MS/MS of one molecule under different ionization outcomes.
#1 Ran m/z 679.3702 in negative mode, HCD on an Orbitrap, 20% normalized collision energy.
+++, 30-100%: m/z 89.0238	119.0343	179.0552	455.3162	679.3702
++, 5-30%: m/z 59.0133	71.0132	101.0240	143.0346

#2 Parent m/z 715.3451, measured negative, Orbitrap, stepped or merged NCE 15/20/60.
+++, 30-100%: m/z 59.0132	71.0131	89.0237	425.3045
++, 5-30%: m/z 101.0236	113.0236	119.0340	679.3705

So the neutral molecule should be 680.3775 from 679.3702 as [M-H]-, 680.3757 from 715.3451 as [M+Cl]-.
{"formula": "C36H56O12", "fragments": "from the [M-H]- precursor, 455.3162 C29H43O4-; 179.0552 C6H11O6-; 119.0343 C4H7O4-; 101.0240 C4H5O3-; 89.0238 C3H5O3-", "class": "Lipids and lipid-like molecules / Prenol lipids", "np_class": "Terpenoids > Triterpenoids", "smiles": "CC1(C)CCC2(C(=O)O)CCC3(CO)C(=CCC4C5(C)CC(O)C(OC6OC(CO)C(O)C(O)C6O)C(C)(C(=O)O)C5CCC43C)C2C1", "name": "Tenuifolin"}
